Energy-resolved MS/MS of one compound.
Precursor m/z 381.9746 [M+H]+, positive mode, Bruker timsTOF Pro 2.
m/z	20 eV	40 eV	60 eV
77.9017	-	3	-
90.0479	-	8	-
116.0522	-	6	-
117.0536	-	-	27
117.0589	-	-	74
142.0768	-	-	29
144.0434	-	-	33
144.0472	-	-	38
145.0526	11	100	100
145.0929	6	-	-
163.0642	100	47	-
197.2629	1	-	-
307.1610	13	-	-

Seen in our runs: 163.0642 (C9H9NO2+) tops the low-energy scan, 145.0526 (C9H7NO+) tops the high-energy scan.
fragments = 163.0642 C9H9NO2+; 145.0526 C9H7NO+; 144.0434 C9H6NO+; 117.0589 C8H7N+
formula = C15H12BrNO4S
smiles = O=C(O)c1cccc2c1N(S(=O)(=O)c1ccc(Br)cc1)CC2
